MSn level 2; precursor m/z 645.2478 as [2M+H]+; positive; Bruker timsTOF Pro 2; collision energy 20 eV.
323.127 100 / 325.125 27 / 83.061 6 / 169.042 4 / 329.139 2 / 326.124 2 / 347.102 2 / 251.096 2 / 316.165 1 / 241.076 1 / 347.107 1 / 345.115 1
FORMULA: C15H19ClN4O2
FRAGMENTS: 169.042 C9H10ClO+, 83.061 C4H7N2+
GROUPS: urea, benzene ring, pyrazole, aryl chloride
SMILES: CCOc1cc(Cl)ccc1CNC(=O)NCc1cnn(C)c1
